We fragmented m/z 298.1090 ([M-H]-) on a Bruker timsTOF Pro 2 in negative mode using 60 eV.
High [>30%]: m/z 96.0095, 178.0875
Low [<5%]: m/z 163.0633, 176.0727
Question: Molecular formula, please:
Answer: C17H17NO4
Question: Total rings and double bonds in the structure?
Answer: 10
Question: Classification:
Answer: Benzene and substituted derivatives
Question: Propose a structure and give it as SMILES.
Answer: CC1=CC(C)C2C(=O)N(c3ccc(C(=O)O)cc3)C(=O)C2C1
